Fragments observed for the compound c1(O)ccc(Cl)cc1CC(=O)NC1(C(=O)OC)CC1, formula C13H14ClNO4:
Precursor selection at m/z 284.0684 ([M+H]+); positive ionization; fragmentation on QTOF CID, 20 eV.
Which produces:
strong (>30%): 116.0716 [C5H10NO2+] 141.0112 [C7H6ClO+] 224.0482 [C11H11ClNO2+] 252.0433 [C12H11ClNO3+]
medium (5-30%): 84.0454 [C4H6NO+] 206.0375 [C11H9ClNO+] 266.0586 [C13H13ClNO3+]
CCS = 161.4
